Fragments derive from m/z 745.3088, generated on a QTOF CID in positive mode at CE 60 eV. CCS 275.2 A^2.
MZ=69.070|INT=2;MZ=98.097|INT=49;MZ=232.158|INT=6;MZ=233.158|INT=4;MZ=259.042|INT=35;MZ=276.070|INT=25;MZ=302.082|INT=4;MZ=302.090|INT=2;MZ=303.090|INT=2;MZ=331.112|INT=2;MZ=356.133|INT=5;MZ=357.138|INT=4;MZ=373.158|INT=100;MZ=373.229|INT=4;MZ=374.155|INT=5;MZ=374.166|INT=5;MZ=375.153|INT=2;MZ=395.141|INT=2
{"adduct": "[2M+H]+", "formula": "C20H24N2O3S", "precursor_ion": "C40H49N4O6S2+", "smiles": "C1CC(NC(=O)c2cccc(CS(=O)(=O)c3ccccc3)c2)CC(C)N1"}
